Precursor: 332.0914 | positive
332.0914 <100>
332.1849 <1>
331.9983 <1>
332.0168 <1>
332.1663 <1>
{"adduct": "[M]+", "formula": "C20H14NO4+", "precursor_ion": "C20H14NO4+", "instrument": "Orbitrap ID-X", "collision_energy": "NCE 20"}
